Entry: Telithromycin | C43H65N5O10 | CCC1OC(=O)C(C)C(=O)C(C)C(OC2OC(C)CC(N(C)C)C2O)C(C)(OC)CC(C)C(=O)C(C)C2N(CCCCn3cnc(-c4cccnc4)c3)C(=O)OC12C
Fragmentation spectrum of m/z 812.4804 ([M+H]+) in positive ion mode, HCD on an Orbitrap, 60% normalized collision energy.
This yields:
72.080 = 100% [C4H10N+]
98.096 = 48% [C6H12N+]
116.070 = 25% [C5H10NO2+]
116.107 = 24% [C6H14NO+]
123.080 = 22% [C8H11O+]
88.075 = 21% [C4H10NO+]
59.049 = 12% [C3H7O+]
154.086 = 12% [C8H12NO2+]
84.081 = 10% [C5H10N+]
112.039 = 10% [C5H6NO2+]
87.044 = 8% [C4H7O2+]
70.065 = 7% [C4H8N+]
158.118 = 7% [C8H16NO2+]
299.150 = 7%
57.057 = 7% [C3H7N+]
67.054 = 7% [C5H7+]
